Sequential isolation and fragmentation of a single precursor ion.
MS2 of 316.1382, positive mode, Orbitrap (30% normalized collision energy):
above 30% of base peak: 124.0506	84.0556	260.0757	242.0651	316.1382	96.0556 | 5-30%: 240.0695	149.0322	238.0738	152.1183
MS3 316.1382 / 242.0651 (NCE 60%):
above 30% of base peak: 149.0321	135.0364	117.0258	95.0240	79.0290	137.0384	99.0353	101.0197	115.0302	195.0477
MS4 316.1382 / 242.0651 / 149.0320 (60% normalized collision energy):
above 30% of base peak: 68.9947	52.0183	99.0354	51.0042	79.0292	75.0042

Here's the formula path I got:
C13H17F3N5O+, minus C4H10O gives C9H7F3N5+, minus C4H3N3 gives C5H4F3N2+
Adduct	[M+H]+
Formula	C13H16F3N5O
Smiles	n1(CCCC)nccc1NC(=O)Cn1ccc(C(F)(F)F)n1
